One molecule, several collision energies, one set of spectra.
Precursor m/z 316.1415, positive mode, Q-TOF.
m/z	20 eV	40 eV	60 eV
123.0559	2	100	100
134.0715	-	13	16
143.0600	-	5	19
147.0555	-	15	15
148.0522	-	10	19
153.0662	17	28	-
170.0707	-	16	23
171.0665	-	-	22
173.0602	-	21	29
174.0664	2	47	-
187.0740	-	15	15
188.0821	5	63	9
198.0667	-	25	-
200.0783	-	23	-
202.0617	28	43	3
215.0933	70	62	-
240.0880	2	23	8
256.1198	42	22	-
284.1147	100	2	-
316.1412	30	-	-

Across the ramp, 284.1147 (C14H14N5O2+) is the base peak at the low end and 123.0559 (C6H7N2O+) at the high end.
- PRECURSOR_TYPE: [M+H]+
- Peak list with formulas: 284.1147 C14H14N5O2+, 256.1198 C13H14N5O+, 240.0880 C12H10N5O+, 174.0664 C9H8N3O+, 153.0662 C7H9N2O2+, 148.0522 C7H6N3O+, 147.0555 C8H7N2O+, 134.0715 C7H8N3+
- Elemental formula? C15H17N5O3
- Translate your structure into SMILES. COCc1nn(C)cc1C(=O)Nc1cn(C)nc1-c1ccco1
- Structure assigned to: N-[3-(furan-2-yl)-1-methyl-1H-pyrazol-4-yl]-3-(methoxymethyl)-1-methyl-1H-pyrazole-4-carboxamide
